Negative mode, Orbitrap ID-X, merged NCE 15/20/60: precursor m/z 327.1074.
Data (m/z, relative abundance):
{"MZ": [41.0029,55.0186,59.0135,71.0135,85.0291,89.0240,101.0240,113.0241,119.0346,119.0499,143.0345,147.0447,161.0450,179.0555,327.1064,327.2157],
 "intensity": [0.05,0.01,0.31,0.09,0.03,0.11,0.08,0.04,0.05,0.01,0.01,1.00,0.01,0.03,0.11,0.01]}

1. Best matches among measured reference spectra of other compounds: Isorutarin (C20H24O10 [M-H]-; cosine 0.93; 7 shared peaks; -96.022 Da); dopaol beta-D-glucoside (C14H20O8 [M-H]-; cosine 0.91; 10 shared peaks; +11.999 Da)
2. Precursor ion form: [M-H]-
3. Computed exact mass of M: 328.1158
4. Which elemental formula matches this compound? C15H20O8
5. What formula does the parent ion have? C15H19O8-
6. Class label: Fatty acyl glycosides
7. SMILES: O=C(CCOC1OC(CO)C(O)C(O)C1O)c1ccc(O)cc1
8. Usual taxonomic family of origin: Pinaceae
